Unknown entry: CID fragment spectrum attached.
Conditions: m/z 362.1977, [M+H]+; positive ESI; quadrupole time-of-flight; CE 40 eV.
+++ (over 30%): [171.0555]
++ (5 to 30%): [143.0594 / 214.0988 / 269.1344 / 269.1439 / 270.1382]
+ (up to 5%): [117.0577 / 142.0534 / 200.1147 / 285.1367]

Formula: C21H23N5O
Smiles: O=C(c1ccc(-n2ccnc2)cc1)N1CCN(CCc2ccncc2)CC1
Name: 1-[4-(1H-imidazol-1-yl)benzoyl]-4-[2-(pyridin-4-yl)ethyl]piperazine
